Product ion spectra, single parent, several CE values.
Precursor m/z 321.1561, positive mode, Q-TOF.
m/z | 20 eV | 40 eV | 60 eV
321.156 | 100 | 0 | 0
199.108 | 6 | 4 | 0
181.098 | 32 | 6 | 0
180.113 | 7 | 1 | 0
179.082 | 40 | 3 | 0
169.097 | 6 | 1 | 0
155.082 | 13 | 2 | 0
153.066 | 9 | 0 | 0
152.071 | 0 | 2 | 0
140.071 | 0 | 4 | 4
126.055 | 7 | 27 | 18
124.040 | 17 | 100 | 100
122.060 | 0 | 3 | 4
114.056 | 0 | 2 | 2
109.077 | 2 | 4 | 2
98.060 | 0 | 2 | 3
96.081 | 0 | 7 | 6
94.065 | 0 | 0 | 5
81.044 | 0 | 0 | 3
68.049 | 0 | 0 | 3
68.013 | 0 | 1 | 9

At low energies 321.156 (C15H21N4O4+) dominates the spectrum; 124.040 (C6H6NO2+) does so at high energies.
Which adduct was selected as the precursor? [M+H]+. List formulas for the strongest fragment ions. 181.098 C9H13N2O2+, 179.082 C9H11N2O2+, 155.082 C7H11N2O2+, 126.055 C6H8NO2+, 124.040 C6H6NO2+. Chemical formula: C15H20N4O4. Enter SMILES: CCc1ocnc1C(=O)N1CC(N2CC(C(=O)NC)CC2=O)C1.
